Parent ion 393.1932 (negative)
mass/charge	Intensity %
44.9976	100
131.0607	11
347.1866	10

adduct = [M+HCOO]-
neutral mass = 348.1950
formula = C21H24N4O
groups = urea, benzene ring, piperidine, imidazole
smiles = Cn1c(C2CCCCN2C(=O)NCc2ccccc2)nc2ccccc21
instrument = Orbitrap ID-X
collision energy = NCE 15/20/60 merged
